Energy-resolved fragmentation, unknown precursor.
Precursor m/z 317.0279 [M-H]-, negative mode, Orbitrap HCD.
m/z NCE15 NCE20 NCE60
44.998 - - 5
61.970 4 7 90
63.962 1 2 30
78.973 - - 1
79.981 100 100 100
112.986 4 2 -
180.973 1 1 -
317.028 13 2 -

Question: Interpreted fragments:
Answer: 79.981 H2NO2S-; 63.962 O2S-; 61.970 NOS-
Question: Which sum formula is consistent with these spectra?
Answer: C11H12ClFN4O2S
Question: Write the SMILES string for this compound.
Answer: NS(=O)(=O)CCc1cn(Cc2ccc(F)c(Cl)c2)nn1
Question: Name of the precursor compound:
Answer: 2-{1-[(3-chloro-4-fluorophenyl)methyl]-1H-1,2,3-triazol-4-yl}ethane-1-sulfonamide
